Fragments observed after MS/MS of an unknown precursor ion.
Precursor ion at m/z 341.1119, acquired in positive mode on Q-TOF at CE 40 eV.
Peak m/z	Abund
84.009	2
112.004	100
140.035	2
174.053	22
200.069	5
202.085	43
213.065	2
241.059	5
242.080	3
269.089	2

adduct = [M+H]+
formula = C16H15F3N2O3
name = 1-(2-ethoxy-1,3-oxazole-4-carbonyl)-5-(trifluoromethyl)-1,2,3,4-tetrahydroquinoline
smiles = CCOc1nc(C(=O)N2CCCc3c2cccc3C(F)(F)F)co1
